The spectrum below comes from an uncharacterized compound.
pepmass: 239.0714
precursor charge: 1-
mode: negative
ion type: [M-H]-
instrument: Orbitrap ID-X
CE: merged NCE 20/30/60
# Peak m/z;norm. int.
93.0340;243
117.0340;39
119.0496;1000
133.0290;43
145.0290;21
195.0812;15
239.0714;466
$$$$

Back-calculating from [M-H]-, 239.0714 + 1.0073 yields a neutral mass of 240.0787 Da.
The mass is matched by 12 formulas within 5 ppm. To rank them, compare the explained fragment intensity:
C15H12O3 +0.1 ppm, 100%
C6H14FN4O3P -0.3 ppm, 100%
C12H13FO4 -4.6 ppm, 100%
Parsimony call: C15H12O3 (+0.1 ppm, RDBE 10) beats C12H13FO4, which covers the fragments equally but needs more heteroatom kinds.
So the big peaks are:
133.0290 C8H5O2-, loss of C7H6O
119.0496 C8H7O-, loss of C7H4O2
117.0340 C8H5O-, loss of C7H6O2
93.0340 C6H5O-, loss of C9H6O2
Structural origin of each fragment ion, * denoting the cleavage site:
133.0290 *CC(=O)c1ccccc1O*
117.0340 *CC(=O)c1ccccc1*
93.0340 *Oc1ccccc1*
We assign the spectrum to 2-hydroxyflavanone, formula C15H12O3, SMILES O=C1CC(O)(c2ccccc2)Oc2ccccc21.
